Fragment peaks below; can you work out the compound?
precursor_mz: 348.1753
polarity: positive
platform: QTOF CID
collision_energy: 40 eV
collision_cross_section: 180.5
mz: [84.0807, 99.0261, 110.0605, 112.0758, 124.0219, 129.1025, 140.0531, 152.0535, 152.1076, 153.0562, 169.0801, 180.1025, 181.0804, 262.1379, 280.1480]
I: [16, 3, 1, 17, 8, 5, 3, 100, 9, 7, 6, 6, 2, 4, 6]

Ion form [M+H]+; neutral M computed as 348.1753 - 1.0073 = 347.1680.
10 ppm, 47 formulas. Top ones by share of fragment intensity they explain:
C15H26FN3O3S +0.4 ppm, 94%
C16H30NO3PS -1.1 ppm, 93%
C18H25N3O2S +3.7 ppm, 96%
On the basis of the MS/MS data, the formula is C18H25N3O2S (+3.7 ppm; 8 rings and double bonds).
So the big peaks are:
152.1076 C9H14NO+, loss of C9H12N2OS
152.0535 C8H10NS+, loss of C10H16N2O2
124.0219 C6H6NS+, loss of C12H20N2O2
112.0758 C6H10NO+, loss of C12H16N2OS
84.0807 C5H10N+, loss of C13H16N2O2S; tetrahydropyridinium (piperidine type)
Matched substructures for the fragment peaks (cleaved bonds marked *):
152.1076 *C1CCCN(C(=O)C2CC2)C1
152.0535 *CCc1nc(C2CC2)cs1
124.0219 *c1nc(C2CC2)cs1
84.0807 *C1CCCN(*)C1
All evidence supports C18H25N3O2S with the connectivity O=C(NCCc1nc(C2CC2)cs1)C1CCCN(C(=O)C2CC2)C1.
